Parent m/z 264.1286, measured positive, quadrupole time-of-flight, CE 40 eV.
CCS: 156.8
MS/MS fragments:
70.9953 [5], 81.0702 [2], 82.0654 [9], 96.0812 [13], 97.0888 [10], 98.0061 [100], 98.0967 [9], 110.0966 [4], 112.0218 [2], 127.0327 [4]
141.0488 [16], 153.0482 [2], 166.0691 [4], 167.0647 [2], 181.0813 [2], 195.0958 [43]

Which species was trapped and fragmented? [M+H]+
Monoisotopic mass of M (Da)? 263.1205
Which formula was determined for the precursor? C12H18N5S+
Which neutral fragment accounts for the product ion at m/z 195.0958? C2H3N3
Composition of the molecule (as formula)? C12H17N5S
Ring/double-bond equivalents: 7
Propose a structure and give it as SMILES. c1ncn(CC2CCCCN2Cc2cscn2)n1
Substance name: 1-[(1,3-thiazol-4-yl)methyl]-2-[(1H-1,2,4-triazol-1-yl)methyl]piperidine
